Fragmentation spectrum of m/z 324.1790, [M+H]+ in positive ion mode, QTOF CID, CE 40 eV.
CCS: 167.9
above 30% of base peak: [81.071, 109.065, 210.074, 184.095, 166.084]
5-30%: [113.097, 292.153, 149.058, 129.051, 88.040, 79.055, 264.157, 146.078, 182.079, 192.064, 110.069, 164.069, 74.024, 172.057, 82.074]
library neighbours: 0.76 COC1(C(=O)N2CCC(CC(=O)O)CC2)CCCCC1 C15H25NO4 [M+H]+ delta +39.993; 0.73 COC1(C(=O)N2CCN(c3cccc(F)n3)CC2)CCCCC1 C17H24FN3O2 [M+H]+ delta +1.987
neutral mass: 323.1708
formula: C15H24F3NO3
precursor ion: C15H25F3NO3+
rdbe: 3
smiles: COC1(C(=O)N2CCCC(O)(C(F)(F)F)CC2)CCCCC1
name: 1-(1-methoxycyclohexanecarbonyl)-4-(trifluoromethyl)azepan-4-ol
